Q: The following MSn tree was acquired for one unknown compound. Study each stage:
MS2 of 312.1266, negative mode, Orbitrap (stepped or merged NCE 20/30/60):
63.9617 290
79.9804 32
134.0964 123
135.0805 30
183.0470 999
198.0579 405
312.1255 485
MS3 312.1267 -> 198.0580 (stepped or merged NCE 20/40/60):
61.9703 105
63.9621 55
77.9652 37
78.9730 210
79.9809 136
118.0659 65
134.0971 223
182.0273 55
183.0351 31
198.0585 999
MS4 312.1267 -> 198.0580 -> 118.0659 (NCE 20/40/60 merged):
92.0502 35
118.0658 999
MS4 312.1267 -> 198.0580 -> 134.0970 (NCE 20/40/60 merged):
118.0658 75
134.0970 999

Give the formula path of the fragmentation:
C15H22NO4S- -(C6H10O2)-> C9H12NO2S-
1. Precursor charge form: [M-H]-
2. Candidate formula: C15H23NO4S
3. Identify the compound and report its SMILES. CCCCC(NS(=O)(=O)c1ccc(C(C)C)cc1)C(=O)O
